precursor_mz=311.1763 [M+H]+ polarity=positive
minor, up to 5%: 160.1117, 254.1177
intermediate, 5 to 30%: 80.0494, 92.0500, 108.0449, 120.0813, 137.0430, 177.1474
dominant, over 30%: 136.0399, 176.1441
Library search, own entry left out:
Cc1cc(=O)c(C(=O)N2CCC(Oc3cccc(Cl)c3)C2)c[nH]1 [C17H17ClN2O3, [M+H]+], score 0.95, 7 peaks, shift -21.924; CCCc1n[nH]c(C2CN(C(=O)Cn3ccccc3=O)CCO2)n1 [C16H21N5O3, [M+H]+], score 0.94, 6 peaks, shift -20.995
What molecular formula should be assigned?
C19H22N2O2
Note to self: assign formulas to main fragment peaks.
176.1441 C12H18N+, 136.0399 C7H6NO2+, 120.0813 C8H10N+, 108.0449 C6H6NO+, 92.0500 C6H6N+, 80.0494 C5H6N+
Structure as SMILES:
Cc1cc(=O)c(C(=O)N2CCc3cc(C(C)(C)C)ccc32)c[nH]1
Instrument:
Bruker timsTOF Pro 2
CE:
40 eV
Collision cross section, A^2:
182.7
